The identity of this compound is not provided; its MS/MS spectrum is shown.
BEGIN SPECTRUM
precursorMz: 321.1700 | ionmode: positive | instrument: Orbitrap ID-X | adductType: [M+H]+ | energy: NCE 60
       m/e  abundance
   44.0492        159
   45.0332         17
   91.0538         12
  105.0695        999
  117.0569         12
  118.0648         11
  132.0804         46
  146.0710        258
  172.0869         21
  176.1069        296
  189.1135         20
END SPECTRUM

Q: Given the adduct [M+H]+, what is the neutral mass? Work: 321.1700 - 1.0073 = 320.1627 Da.
For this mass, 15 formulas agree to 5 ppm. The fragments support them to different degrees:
C14H20F4N4 +1.0 ppm, 67%
C12H17FN10 +1.7 ppm, 83%
C9H18F2N10O -1.8 ppm, 86%
C19H20N4O -3.1 ppm, 100%
C11H22ClFN8 -4.0 ppm, 80%
Fragment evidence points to C19H20N4O; deviation -3.1 ppm, 12 rings plus double bonds.
Product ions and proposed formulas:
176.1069 C11H14NO+, loss of C8H7N3
146.0710 C8H8N3+, loss of C11H13NO
132.0804 C9H10N+, loss of C10H11N3O
105.0695 C8H9+, loss of C11H12N4O
44.0492 C2H6N+, loss of C17H15N3O
Fragment-to-structure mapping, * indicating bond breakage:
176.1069 *CCNC(=O)Cc1cccc(C)c1
146.0710 *n1ccc(-c2ccccn2)n1
105.0695 *Cc1cccc(C)c1
Output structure Cc1cccc(CC(=O)NCCn2ccc(-c3ccccn3)n2)c1, formula C19H20N4O.
